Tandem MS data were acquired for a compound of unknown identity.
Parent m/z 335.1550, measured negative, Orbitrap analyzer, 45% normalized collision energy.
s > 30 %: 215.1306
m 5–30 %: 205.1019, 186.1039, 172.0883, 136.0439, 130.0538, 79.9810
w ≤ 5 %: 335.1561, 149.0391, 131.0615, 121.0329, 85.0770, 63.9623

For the [M-H]- case the neutral comes to 335.1550 + 1.0073 = 336.1623 Da.
Against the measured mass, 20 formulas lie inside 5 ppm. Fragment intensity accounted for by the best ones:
C14H18F2N8 +0.1 ppm, 95%
C16H21F5N2 -0.6 ppm, 95%
C16H24N4O2S +0.8 ppm, 100%
C11H19F3N8O -3.3 ppm, 85%
C21H21FN2O -4.5 ppm, 85%
The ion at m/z 79.9810 discriminates the candidates: C16H24N4O2S gives H2NO2S-, while C14H18F2N8 offers no subformula.
Of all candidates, C16H24N4O2S explains the product ions best (+0.8 ppm, RDBE 7).
Product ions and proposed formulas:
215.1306 C12H15N4-, loss of C4H8O2S
205.1019 C8H17N2O2S-, loss of C8H6N2
186.1039 C11H12N3-, loss of C5H11NO2S
172.0883 C10H10N3-, loss of C6H13NO2S
136.0439 C4H10NO2S-, loss of C12H13N3
130.0538 C8H6N2-, loss of C8H17N2O2S
79.9810 H2NO2S-, loss of C16H21N3
These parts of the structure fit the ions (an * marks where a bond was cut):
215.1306 *N1CCN(Cc2nc3ccccc3[nH]2)CC1
205.1019 *N1CCN(S(=O)(=O)CCCC)CC1
136.0439 *N(*)S(=O)(=O)CCCC
130.0538 *Cc1nc2ccccc2[nH]1
The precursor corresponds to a C16H24N4O2S species with structure CCCCS(=O)(=O)N1CCN(Cc2nc3ccccc3[nH]2)CC1.
Heads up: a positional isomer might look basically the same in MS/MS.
